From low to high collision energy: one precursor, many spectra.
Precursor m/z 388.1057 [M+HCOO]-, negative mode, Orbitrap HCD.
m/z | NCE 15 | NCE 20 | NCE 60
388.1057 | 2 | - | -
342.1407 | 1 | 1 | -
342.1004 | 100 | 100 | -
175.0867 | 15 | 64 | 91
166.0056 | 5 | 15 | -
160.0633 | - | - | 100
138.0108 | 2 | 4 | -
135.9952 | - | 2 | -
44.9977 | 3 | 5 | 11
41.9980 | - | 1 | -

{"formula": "C18H18ClN3O2", "smiles": "CN1C(=O)CCc2cc(NC(=O)NCc3ccc(Cl)cc3)ccc21"}
